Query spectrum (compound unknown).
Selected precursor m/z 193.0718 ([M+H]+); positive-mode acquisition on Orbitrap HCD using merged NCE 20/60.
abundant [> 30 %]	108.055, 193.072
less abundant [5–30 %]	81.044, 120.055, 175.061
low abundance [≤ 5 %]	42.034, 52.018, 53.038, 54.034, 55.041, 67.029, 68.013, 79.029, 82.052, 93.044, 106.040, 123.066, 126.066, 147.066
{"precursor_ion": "C8H9N4O2+", "neutral_losses": "H2O (water) to 175.061", "formula": "C8H8N4O2", "smiles": "Cn1ccc(-n2cnc(C(=O)O)c2)n1"}
